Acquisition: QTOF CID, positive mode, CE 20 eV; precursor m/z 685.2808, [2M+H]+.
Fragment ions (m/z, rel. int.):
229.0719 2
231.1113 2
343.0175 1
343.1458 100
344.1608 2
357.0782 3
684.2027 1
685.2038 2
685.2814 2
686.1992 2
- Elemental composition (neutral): C19H19FN2O3
